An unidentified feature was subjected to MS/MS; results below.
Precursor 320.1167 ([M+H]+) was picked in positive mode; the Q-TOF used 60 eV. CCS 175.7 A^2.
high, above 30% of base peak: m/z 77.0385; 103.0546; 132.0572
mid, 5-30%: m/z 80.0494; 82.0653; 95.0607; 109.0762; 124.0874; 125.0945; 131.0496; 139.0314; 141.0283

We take [M+H]+, so the intact neutral weighs 320.1167 - 1.0073 = 319.1094 Da.
Candidates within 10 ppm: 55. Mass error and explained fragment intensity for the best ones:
C11H15F2N5O4 +0.7 ppm, 100%
C16H18ClN3O2 +2.1 ppm, 100%
C15H18N3O3P +2.6 ppm, 100%
Spectrum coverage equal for C16H18ClN3O2 and C11H15F2N5O4. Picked C16H18ClN3O2, +2.1 ppm, RDBE 9.
Key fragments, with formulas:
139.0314 C8H8Cl+, loss of C8H11N3O2
131.0496 C9H7O+, loss of C7H12ClN3O
124.0874 C6H10N3+, loss of C10H9ClO2
109.0762 C6H9N2+, loss of C10H10ClNO2
103.0546 C8H7+, loss of C8H12ClN3O2
95.0607 C5H7N2+, loss of C11H12ClNO2
80.0494 C5H6N+, loss of C11H13ClN2O2
77.0385 C6H5+, loss of C10H14ClN3O2; phenyl
Match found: C16H18ClN3O2 / CCc1nn(C)cc1NC(=O)C1COc2ccc(Cl)cc2C1
